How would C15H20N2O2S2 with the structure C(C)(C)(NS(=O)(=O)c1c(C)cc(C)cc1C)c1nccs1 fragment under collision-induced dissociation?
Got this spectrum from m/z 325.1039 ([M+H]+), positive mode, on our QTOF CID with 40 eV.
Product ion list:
strong (>30%): 126.038
medium (5-30%): 128.034
weak (<5%): 86.006 98.006 119.087
CCS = 171.2
